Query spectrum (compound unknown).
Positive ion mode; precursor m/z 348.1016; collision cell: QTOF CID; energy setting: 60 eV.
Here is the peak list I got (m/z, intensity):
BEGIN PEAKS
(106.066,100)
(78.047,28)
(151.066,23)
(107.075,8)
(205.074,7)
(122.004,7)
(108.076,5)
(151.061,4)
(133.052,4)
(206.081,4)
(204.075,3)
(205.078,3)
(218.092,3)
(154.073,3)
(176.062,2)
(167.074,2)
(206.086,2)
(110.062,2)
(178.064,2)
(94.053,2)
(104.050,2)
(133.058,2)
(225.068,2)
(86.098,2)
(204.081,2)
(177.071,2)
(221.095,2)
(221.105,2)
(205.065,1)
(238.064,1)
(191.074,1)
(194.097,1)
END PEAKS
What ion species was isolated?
[M+NH4]+
What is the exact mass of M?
330.0674
What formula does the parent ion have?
C16H18N3O4S+
Give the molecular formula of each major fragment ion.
122.004 C6H4NS+, 106.066 C7H8N+, 78.047 C6H6+
Which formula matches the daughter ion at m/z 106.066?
C7H8N+
Neutral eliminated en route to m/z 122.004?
C10H14N2O4
Formula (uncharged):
C16H14N2O4S
Degree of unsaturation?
11
Structural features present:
carboxylic acid, aniline nitrogen, nitrile, sulfonamide, benzene ring
What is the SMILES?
c1ccc(NS(=O)(=O)c2cc(C#N)ccc2C)cc1CC(=O)O
